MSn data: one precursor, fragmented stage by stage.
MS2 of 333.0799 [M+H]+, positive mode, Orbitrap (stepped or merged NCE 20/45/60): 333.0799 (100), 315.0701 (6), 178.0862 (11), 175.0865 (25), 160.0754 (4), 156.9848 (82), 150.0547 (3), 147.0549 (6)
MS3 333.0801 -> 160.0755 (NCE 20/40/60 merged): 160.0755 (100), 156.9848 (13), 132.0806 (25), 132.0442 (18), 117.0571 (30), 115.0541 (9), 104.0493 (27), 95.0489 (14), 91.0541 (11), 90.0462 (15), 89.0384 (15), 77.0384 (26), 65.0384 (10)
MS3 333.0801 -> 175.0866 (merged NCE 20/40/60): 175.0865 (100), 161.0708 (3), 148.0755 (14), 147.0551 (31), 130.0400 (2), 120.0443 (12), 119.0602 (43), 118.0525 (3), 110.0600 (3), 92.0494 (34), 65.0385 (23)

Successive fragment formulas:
C17H15ClFN2O2+ -(C7H5ClFNO)-> C10H10NO+
C17H15ClFN2O2+ -(C7H4ClFO)-> C10H11N2O+
Question: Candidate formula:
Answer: C17H14ClFN2O2
Question: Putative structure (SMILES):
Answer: O=C(Nc1ccc2c(c1)CC(=O)N2CC)c1c(F)cccc1Cl
